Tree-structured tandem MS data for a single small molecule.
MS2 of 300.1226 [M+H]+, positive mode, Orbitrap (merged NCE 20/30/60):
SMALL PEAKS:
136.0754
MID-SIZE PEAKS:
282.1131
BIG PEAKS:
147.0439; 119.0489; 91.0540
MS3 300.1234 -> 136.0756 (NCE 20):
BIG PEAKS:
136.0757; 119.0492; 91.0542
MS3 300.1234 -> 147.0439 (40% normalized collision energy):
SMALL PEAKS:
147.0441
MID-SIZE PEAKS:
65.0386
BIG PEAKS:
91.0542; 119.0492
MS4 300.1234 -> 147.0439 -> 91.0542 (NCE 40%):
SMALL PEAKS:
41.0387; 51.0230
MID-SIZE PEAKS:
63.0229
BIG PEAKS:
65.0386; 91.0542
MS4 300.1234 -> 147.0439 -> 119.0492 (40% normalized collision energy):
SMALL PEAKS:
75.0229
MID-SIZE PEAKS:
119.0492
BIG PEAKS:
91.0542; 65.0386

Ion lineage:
C17H18NO4+ -(C9H8O3)-> C8H10NO+
C17H18NO4+ -(C8H11NO2)-> C9H7O2+ -(C2O2)-> C7H7+
C17H18NO4+ -(C8H11NO2)-> C9H7O2+ -(CO)-> C8H7O+
Question: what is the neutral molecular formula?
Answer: C17H17NO4
Question: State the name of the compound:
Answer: N-trans-p-Coumaroyloctopamine
Question: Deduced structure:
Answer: O=C(C=Cc1ccc(O)cc1)NCC(O)c1ccc(O)cc1
Question: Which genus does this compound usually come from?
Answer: Solanum
